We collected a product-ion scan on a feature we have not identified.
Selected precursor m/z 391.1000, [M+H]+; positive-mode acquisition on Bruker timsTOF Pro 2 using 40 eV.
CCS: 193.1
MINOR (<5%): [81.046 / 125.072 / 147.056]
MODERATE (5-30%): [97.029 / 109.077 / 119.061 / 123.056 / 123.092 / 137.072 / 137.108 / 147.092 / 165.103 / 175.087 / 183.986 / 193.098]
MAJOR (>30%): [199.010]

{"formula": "C18H19ClN4O2S", "smiles": "CCn1cc(C2OCCC2C(=O)N(C)c2nc3cccc(Cl)c3s2)cn1"}
